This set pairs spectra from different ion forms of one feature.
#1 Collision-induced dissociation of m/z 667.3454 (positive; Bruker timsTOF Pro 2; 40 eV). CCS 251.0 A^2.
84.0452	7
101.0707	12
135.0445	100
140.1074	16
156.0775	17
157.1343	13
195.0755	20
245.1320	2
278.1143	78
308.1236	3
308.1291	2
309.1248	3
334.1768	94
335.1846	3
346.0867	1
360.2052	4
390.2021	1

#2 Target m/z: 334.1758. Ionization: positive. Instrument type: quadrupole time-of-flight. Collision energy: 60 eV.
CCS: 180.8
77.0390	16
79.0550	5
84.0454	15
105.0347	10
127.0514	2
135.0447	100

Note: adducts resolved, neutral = 333.1691 from 667.3454 as [2M+H]+; 333.1685 from 334.1758 as [M+H]+.
{"formula": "C17H23N3O4", "fragments": "from the [2M+H]+ precursor, 334.1768 C17H24N3O4+, 278.1143 C13H16N3O4+, 195.0755 C9H11N2O3+, 156.0775 C6H10N3O2+, 135.0445 C8H7O2+", "smiles": "O1COc2ccc(CNC(=O)NC3CC(=O)N(C(C)(C)C)C3)cc21"}
